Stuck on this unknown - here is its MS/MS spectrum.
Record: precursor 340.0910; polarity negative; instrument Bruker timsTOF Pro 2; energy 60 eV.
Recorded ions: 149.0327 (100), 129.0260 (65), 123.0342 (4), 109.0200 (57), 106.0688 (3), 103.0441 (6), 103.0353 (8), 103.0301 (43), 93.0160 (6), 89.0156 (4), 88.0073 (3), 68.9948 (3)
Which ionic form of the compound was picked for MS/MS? [M-H]-. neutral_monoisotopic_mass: 341.0987. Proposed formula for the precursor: C15H13F3N3O3-. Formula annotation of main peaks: 149.0327 C5H4F3N2-; 129.0260 C5H3F2N2-; 109.0200 C5H2FN2-. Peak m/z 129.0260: C5H3F2N2-. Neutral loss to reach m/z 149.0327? C10H9NO3. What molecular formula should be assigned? C15H14F3N3O3. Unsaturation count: 9. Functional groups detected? carboxylic acid, amide, benzene ring, pyrazole, trifluoromethyl. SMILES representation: Cc1cn(CC(=O)Nc2cccc(CC(=O)O)c2)nc1C(F)(F)F.
